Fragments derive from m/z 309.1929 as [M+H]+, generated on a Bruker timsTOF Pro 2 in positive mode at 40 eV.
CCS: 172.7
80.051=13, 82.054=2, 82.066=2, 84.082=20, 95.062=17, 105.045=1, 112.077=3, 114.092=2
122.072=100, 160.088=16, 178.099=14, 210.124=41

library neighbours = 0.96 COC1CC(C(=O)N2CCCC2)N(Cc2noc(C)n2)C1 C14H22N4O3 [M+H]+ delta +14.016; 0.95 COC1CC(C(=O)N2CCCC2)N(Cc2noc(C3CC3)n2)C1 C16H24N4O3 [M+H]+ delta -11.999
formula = C15H24N4O3
fragments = 210.124 C10H16N3O2+, 160.088 C9H10N3+, 122.072 C6H8N3+, 95.062 C5H7N2+, 84.082 C5H10N+
smiles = CCc1nc(CN2CC(OC)CC2C(=O)N2CCCC2)no1
name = 5-ethyl-3-{[(2S,4S)-4-methoxy-2-(pyrrolidine-1-carbonyl)pyrrolidin-1-yl]methyl}-1,2,4-oxadiazole
